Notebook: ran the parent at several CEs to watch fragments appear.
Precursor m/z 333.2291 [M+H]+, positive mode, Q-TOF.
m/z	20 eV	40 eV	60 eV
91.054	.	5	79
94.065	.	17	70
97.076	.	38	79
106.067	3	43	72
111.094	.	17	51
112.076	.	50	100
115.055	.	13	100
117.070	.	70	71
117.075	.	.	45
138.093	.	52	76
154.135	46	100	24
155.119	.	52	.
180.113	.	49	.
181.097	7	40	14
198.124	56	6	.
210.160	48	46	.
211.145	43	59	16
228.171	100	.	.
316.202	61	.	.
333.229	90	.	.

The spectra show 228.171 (C11H22N3O2+) as the strongest signal at low energy, with 112.076 (C6H10NO+) taking its place at high energy.
1. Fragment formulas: 316.202 C18H26N3O2+; 228.171 C11H22N3O2+; 211.145 C11H19N2O2+; 210.160 C11H20N3O+; 198.124 C9H16N3O2+; 181.097 C9H13N2O2+; 180.113 C9H14N3O+; 155.119 C8H15N2O+
2. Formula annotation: C18H28N4O2
3. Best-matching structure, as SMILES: CC(C(=O)N1CCCC(C(=O)NCCN)C1)C(N)c1ccccc1
